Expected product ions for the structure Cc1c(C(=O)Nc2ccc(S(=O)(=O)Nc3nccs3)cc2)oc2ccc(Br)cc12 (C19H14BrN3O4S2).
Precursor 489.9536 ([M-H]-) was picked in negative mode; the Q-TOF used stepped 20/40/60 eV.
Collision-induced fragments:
#Mass  norm. int.
489.954  1000
327.998  389
391.960  343
78.919  283
208.961  276
334.950  40
326.990  32
